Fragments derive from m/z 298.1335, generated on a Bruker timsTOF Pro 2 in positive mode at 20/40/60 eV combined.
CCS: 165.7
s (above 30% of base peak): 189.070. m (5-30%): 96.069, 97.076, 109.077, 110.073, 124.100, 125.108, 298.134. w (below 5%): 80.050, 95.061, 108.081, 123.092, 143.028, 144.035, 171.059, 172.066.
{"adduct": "[M+H]+", "formula": "C12H19N5O2S", "groups": "sulfonamide, pyrazole", "name": "1-ethyl-N,3,5-trimethyl-N-(1-methyl-1H-pyrazol-4-yl)-1H-pyrazole-4-sulfonamide", "smiles": "CCn1nc(C)c(S(=O)(=O)N(C)c2cnn(C)c2)c1C"}
